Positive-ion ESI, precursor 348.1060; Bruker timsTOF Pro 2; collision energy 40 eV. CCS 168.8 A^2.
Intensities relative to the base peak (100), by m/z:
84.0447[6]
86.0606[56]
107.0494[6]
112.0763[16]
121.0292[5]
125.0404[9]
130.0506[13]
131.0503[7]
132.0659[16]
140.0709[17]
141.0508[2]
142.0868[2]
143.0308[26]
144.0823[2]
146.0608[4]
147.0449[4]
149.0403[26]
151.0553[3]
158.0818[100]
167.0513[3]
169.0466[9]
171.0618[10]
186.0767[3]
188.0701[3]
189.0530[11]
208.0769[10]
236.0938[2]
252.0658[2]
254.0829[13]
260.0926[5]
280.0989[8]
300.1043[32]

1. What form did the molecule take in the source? [M+H]+
2. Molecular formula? C15H16F3NO5
3. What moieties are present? carboxylic acid; amide; benzene ring; morpholine; trifluoromethyl
4. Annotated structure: CC(Oc1ccccc1C(F)(F)F)C(=O)N1CCOC(C(=O)O)C1
